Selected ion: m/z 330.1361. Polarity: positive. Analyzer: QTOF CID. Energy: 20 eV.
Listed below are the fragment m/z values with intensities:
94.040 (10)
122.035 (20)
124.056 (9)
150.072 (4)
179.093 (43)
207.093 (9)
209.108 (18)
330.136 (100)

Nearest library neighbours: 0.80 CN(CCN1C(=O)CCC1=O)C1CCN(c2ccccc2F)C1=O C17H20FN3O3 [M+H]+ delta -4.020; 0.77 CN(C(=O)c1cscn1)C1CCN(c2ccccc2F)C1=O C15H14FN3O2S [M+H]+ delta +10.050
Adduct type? [M+H]+
Which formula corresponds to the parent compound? C16H16FN5O2
SMILES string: CN(C(=O)c1nccnc1N)C1CCN(c2ccccc2F)C1=O
